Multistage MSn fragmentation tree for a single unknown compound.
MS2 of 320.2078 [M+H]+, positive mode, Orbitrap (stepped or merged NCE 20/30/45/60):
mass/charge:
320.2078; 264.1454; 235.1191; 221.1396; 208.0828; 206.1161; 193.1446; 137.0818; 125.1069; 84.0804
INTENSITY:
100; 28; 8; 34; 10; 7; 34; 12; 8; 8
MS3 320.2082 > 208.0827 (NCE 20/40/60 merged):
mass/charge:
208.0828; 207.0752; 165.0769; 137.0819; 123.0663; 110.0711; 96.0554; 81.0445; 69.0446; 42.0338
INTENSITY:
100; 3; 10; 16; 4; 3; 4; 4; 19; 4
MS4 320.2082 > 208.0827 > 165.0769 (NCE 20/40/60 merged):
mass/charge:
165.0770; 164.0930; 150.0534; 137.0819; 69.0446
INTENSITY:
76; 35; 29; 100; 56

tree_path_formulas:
C16H26N5O2+ -(C8H16)-> C8H10N5O2+ -(CHNO)-> C7H9N4O+
- Based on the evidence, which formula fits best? C16H25N5O2
- Report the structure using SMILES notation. c1(=O)c2c(nc3n2CCN3CC(C)C)n(C)c(=O)n1CC(C)C
